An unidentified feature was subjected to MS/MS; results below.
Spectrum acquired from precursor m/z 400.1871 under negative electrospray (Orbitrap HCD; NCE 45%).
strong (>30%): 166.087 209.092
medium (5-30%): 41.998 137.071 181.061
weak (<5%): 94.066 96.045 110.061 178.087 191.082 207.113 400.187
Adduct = [M-H]-
Neutral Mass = 401.1951
Precursor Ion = C21H26N3O5-
Fragments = 209.092 C10H13N2O3-; 207.113 C11H15N2O2-; 181.061 C8H9N2O3-; 166.087 C9H12NO2-; 137.071 C7H9N2O-; 96.045 C5H6NO-; 41.998 CNO-
Diagnostic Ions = 41.998 = cyanate
Formula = C21H27N3O5
Rdbe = 10
Groups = ester; amide; piperidine; furan
Smiles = CCOC(=O)c1c(C)[nH]c(C(=O)N2CCCC(C(=O)NCc3ccco3)C2)c1C
Name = ETHYL 5-(3-{[(FURAN-2-YL)METHYL]CARBAMOYL}PIPERIDINE-1-CARBONYL)-2,4-DIMETHYL-1H-PYRROLE-3-CARBOXYLATE
